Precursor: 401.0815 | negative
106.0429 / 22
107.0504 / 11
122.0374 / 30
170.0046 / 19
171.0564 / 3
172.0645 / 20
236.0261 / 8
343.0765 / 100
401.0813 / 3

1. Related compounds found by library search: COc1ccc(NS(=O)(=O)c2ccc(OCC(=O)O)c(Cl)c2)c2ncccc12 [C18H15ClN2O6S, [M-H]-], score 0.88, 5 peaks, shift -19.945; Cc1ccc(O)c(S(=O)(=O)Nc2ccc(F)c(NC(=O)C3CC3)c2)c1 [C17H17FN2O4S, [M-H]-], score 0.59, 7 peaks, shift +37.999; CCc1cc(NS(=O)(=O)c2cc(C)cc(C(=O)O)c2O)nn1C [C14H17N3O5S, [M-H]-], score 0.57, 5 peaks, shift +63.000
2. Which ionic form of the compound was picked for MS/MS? [M-H]-
3. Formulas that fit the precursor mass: C11H20ClFN6O5S (-0.2 ppm), C19H18N2O6S (+0.5 ppm), C11H17ClF6N4O3 (-1.4 ppm), C14H13F3N6O5 (-2.9 ppm); 223 CHNOPSFCl formulas within 10 ppm
4. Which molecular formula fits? C19H18N2O6S
5. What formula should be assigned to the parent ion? C19H17N2O6S-
6. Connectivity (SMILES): Cc1cc(S(=O)(=O)Nc2ccc3oc(C4CC4)nc3c2)ccc1OCC(=O)O
7. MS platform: Bruker timsTOF Pro 2
8. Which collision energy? 20/40/60 eV combined
9. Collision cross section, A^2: 189.6
